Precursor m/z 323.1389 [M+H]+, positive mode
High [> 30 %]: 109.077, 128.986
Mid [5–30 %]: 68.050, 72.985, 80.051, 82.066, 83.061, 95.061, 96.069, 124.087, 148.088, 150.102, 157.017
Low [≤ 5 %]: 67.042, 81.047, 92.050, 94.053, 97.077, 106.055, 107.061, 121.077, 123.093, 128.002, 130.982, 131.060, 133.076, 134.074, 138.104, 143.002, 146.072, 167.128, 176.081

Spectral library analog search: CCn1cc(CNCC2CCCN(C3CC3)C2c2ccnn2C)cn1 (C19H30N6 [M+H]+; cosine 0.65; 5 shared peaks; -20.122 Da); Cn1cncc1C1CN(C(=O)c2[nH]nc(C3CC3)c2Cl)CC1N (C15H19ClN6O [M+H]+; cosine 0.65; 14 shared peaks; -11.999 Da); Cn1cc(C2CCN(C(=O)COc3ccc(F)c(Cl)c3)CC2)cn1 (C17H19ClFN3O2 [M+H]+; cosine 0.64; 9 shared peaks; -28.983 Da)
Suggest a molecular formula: C14H19ClN6O
Fragment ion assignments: 157.017 C6H6ClN2O+; 128.986 C4H2ClN2O+; 124.087 C6H10N3+; 109.077 C6H9N2+; 95.061 C5H7N2+
SMILES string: CCn1ncc(Cl)c1C(=O)N1CC(N)C(c2cncn2C)C1
MS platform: Bruker timsTOF Pro 2
Energy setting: 60 eV
Collision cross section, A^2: 177.3
